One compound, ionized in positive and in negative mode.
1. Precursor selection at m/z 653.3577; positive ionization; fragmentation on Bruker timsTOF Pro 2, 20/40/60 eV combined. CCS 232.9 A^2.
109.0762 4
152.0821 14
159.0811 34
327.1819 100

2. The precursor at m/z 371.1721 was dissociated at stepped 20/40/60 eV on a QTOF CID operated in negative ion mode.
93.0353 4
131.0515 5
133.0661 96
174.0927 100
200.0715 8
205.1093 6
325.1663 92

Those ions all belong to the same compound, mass 326.1752 from 653.3577 as [2M+H]+; 326.1739 from 371.1721 as [M+HCOO]-.
formula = C18H22N4O2
fragments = from the [M+HCOO]- precursor, 325.1663 C18H21N4O2-, 200.0715 C12H10NO2-, 174.0927 C11H12NO-, 133.0661 C9H9O-, 131.0515 C9H7O-
smiles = Cc1cc(CNC(=O)NC(C)c2oc3ccccc3c2C)n(C)n1
